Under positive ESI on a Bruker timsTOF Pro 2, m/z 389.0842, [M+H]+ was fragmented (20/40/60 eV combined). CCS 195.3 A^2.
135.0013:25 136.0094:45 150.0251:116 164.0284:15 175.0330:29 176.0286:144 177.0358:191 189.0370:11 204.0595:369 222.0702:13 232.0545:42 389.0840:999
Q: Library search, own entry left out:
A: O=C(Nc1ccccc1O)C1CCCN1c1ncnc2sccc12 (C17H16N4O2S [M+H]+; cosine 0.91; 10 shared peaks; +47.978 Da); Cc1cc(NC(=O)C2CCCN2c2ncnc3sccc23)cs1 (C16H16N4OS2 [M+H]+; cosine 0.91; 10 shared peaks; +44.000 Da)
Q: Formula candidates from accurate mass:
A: C26H13ClN2 (+0.5 ppm), C16H22ClN2O3PS (-2.1 ppm), C18H17ClN4O2S (+2.2 ppm), C19H9F5N4 (+5.6 ppm), C14H13N8O4P (-7.3 ppm); 199 CHNOPSFCl formulas within 10 ppm
Q: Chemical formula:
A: C18H17ClN4O2S
Q: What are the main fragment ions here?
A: 232.0545 C11H10N3OS+, 204.0595 C10H10N3S+, 136.0094 C6H4N2S+
Q: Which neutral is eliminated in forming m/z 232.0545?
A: C7H8ClNO
Q: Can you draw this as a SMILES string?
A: c1(N2CCCC2C(=O)Nc2ccc(Cl)c(OC)c2)ncnc2sccc12
Q: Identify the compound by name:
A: N-(4-chloro-3-methoxyphenyl)-1-{thieno[2,3-d]pyrimidin-4-yl}pyrrolidine-2-carboxamide
